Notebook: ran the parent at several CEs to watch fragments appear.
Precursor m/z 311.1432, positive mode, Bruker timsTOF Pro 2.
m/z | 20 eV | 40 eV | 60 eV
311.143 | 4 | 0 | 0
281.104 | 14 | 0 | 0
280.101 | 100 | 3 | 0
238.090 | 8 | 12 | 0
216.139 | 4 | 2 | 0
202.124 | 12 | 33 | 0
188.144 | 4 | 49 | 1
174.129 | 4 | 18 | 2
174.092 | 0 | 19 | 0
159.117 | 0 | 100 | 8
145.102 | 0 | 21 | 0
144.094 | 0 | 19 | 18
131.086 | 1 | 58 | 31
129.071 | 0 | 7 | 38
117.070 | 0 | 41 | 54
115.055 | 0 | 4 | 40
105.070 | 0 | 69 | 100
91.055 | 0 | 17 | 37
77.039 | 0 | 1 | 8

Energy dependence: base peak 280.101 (C14H18NO3S+) at low CE -> 105.070 (C8H9+) at high CE.
What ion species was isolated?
[M+H]+
Which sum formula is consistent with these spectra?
C15H22N2O3S
Can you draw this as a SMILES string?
CNS(=O)(=O)CC(=O)N1CCC(c2ccccc2C)CC1
